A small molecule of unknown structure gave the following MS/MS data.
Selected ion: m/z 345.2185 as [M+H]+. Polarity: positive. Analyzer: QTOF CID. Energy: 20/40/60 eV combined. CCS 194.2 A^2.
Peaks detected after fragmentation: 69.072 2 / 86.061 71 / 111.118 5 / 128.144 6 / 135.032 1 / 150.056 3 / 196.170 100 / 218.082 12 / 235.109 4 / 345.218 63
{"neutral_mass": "344.2100", "fragments": "218.082 C12H12NO3+, 196.170 C12H22NO+, 128.144 C8H18N+, 111.118 C8H15+, 86.061 C4H8NO+", "formula": "C20H28N2O3", "rdbe": "8", "smiles": "COc1cc(C#N)ccc1OCCCC(=O)NC1CCCC(C)C1C"}
